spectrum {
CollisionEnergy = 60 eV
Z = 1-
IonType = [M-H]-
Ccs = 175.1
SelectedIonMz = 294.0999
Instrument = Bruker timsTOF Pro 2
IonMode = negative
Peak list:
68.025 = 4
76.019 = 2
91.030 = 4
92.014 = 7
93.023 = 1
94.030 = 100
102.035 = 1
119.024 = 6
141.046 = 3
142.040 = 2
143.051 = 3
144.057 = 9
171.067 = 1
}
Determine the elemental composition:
C15H13N5O2
Proposed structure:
O=C(NCc1ccc(-n2cncn2)cc1)c1cccnc1O
